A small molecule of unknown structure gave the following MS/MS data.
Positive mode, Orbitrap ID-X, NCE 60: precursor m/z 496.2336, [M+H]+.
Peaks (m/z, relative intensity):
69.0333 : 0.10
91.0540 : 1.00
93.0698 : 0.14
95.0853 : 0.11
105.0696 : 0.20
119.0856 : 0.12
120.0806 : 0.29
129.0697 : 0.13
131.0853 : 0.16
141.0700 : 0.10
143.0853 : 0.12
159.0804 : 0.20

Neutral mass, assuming [M+H]+: 496.2336 - 1.0073 = 495.2263 Da.
Elemental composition C28H33NO7 (+1.3 ppm, RDBE 13), picked from 107 formulas within 5 ppm.
Top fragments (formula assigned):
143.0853 C11H11+, loss of C17H23NO7
141.0700 C11H9+, loss of C17H25NO7
120.0806 C8H10N+, loss of C20H24O7
119.0856 C9H11+, loss of C19H23NO7
105.0696 C8H9+, loss of C20H25NO7
93.0698 C7H9+, loss of C21H25NO7
91.0540 C7H7+, loss of C21H27NO7; benzyl/tropylium
69.0333 C4H5O+, loss of C24H29NO6
Structure: CC1CC=CC2C3OC3(C)C(C)C3C(Cc4ccccc4)NC(=O)C23OC(=O)OC=CC(C)(O)C1=O (C28H33NO7).
What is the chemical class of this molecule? Alkaloids and derivatives > Cytochalasans
